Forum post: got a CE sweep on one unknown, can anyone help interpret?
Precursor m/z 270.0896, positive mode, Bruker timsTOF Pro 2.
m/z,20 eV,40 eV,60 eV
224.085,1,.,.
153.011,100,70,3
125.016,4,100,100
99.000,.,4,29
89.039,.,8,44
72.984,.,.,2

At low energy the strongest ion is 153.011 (C8H6ClO+), but at high energy 125.016 (C7H6Cl+) outgrows it.
{"adduct": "[M+H]+", "fragments": "153.011 C8H6ClO+; 125.016 C7H6Cl+; 89.039 C7H5+", "formula": "C13H16ClNO3", "name": "2-[1-(3-chloro-2-methylphenyl)-N-methylformamido]butanoic acid", "smiles": "CCC(C(=O)O)N(C)C(=O)c1cccc(Cl)c1C"}
